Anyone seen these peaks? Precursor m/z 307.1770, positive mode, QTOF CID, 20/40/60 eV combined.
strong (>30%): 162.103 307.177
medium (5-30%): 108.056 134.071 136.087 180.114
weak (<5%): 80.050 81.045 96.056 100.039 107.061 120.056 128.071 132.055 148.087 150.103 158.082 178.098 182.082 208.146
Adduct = [M+H]+
Formula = C15H22N4O3
Smiles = C1(=O)OCCC1N1CCOC(CN(CC)c2cccnn2)C1
